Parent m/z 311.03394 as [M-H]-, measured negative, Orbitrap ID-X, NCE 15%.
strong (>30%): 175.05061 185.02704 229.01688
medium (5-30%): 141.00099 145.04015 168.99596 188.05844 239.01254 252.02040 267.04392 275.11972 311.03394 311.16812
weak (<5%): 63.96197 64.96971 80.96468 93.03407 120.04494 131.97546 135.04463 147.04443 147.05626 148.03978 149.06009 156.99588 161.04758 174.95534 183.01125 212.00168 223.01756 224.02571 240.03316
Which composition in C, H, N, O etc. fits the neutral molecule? C12H12N2O6S
From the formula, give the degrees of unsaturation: 8
Resolved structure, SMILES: CCOc1ccc(S(=O)(=O)Nc2cnoc2)cc1C(=O)O
